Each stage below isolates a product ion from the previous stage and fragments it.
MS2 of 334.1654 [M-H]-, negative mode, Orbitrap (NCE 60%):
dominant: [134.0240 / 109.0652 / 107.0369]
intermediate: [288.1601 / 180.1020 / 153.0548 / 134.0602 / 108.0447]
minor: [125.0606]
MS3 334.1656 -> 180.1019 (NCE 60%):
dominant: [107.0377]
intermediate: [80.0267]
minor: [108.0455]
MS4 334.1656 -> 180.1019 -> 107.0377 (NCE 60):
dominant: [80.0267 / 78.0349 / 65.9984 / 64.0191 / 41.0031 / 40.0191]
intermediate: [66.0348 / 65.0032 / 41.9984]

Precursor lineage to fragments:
C18H24NO5- -(C8H10O3)-> C10H14NO2- -(C4H9O)-> C6H5NO-
What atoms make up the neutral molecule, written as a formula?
C18H25NO5
Annotation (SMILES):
CCOCCOc1cccc(NC(=O)C2CCCCC2C(=O)O)c1
